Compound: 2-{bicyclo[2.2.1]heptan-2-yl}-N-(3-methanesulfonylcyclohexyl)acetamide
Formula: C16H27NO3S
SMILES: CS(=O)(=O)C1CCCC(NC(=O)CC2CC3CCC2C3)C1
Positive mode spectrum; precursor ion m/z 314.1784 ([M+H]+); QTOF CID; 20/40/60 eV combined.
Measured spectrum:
<peaks>
67.055 / 9
79.055 / 6
81.001 / 6
81.071 / 23
95.086 / 19
98.097 / 8
109.102 / 31
137.097 / 6
154.123 / 11
178.090 / 84
234.186 / 26
314.179 / 100
</peaks>
